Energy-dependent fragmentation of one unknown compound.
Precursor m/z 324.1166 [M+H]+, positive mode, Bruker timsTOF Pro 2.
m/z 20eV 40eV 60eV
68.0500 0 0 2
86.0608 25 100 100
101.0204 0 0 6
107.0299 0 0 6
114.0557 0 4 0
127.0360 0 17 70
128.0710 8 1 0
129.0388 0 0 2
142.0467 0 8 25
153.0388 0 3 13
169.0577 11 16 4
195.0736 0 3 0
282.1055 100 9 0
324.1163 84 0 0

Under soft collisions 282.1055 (C13H14F2N3O2+) leads; under hard collisions 86.0608 (C4H8NO+) leads.
Q: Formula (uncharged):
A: C15H15F2N3O3
Q: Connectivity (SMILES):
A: c1c(F)cc(F)cc1Cc1noc(C2CN(C(C)=O)CCO2)n1
Q: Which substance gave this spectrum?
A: 1-(2-{3-[(3,5-difluorophenyl)methyl]-1,2,4-oxadiazol-5-yl}morpholin-4-yl)ethan-1-one
